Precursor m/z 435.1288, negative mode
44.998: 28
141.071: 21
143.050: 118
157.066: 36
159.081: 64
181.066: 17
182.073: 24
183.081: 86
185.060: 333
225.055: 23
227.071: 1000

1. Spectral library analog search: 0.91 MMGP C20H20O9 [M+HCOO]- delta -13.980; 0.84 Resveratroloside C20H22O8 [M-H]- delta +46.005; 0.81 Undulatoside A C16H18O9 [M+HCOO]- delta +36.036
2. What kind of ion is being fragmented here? [M+HCOO]-
3. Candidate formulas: C20H22O8 (-2.2 ppm), C17H22F3N2O3P (-3.6 ppm), C14H26ClF2N2O4P (+4.9 ppm); 74 CHNOPSFCl formulas within 5 ppm
4. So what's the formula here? C20H22O8
5. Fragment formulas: 227.071 C14H11O3-, 183.081 C13H11O-, 143.050 C10H7O-
6. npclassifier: Shikimates and Phenylpropanoids > Stilbenoids
7. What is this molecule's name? Resveratrol 3-Glucoside
8. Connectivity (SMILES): OCC1OC(Oc2cc(O)cc(C=Cc3ccc(O)cc3)c2)C(O)C(O)C1O
9. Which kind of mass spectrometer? Orbitrap ID-X
10. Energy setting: NCE 60%
